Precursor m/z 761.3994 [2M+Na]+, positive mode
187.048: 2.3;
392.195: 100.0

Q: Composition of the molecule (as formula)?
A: C21H27N3O3
Q: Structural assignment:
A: C1CCN(C(=O)Nc2ccc(OC)nc2C)CC1(CO)Cc1ccccc1
Q: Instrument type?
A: Bruker timsTOF Pro 2
Q: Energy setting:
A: 60 eV
Q: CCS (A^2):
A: 268.9
